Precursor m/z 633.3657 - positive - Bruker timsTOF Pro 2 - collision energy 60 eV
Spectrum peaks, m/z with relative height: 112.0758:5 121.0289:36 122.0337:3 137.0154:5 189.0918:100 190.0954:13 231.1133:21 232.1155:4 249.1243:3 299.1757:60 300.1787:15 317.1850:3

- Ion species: [2M+H]+
- Neutral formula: C18H24N2O3
- Key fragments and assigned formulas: 299.1757 C18H23N2O2+; 189.0918 C12H13O2+; 121.0289 C7H5O2+
- Assigned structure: O=C1CCCC(CNC(=O)c2cccc(OC3CCCC3)c2)N1
